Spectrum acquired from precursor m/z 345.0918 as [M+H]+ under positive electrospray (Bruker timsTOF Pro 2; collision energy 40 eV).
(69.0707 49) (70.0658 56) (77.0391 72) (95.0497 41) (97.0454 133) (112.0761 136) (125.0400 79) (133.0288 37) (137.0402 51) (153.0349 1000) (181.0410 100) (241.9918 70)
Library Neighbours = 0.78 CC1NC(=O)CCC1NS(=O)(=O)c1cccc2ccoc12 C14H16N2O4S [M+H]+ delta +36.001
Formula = C14H17FN2O5S
Smiles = Cc1cc(S(=O)(=O)NCC2(CC(N)=O)CC2)cc(C(=O)O)c1F
